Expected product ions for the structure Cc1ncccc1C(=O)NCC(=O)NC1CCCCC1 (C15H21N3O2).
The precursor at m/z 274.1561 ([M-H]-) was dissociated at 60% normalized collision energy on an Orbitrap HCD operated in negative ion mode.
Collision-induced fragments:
strong (>30%): 92.0500 41.9981
medium (5-30%): 147.0557
weak (<5%): 153.1027 129.0454 133.0402 181.0976
